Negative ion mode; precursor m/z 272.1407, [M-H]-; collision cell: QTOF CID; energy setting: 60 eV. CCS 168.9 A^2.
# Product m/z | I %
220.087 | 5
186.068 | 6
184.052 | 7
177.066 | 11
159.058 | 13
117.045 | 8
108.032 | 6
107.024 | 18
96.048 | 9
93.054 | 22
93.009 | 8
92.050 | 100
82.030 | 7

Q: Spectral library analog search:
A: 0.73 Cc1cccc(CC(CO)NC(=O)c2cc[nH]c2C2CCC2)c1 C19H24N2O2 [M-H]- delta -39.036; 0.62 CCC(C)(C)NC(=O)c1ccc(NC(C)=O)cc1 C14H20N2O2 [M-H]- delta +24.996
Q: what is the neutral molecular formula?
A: C15H19N3O2
Q: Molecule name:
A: N-[1-(3,5-dimethyl-1,2-oxazol-4-yl)propyl]-5-methylpyridine-3-carboxamide
Q: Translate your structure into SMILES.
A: CCC(NC(=O)c1cncc(C)c1)c1c(C)noc1C
